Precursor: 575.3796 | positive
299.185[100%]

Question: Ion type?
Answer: [2M+Na]+
Question: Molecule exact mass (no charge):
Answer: 276.1950
Question: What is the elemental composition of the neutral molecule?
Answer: C15H24N4O
Question: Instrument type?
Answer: Bruker timsTOF Pro 2
Question: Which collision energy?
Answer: 60 eV
Question: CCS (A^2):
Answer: 244.7
